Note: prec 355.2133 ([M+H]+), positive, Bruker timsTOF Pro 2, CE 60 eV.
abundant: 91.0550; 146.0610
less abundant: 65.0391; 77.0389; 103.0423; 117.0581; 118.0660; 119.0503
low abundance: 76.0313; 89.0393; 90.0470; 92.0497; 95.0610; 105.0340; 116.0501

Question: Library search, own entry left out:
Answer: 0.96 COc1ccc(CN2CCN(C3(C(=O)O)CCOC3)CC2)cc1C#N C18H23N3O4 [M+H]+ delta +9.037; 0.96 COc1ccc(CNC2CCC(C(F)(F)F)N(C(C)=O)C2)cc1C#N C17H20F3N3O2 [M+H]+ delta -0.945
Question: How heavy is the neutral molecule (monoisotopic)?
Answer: 354.2056
Question: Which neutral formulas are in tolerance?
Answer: C20H26N4O2 (+1.3 ppm), C19H30O6 (+5.0 ppm), C14H28F2N4O4 (-5.2 ppm), C17H30N4O2S (-8.3 ppm), C8H23F5N10 (+9.3 ppm); 39 CHNOPSFCl formulas within 10 ppm
Question: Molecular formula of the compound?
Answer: C20H26N4O2
Question: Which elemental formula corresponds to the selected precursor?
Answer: C20H27N4O2+
Question: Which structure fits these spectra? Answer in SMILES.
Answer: CCOCC1CN(Cc2ccc(OC)c(C#N)c2)CC1c1cnn(C)c1
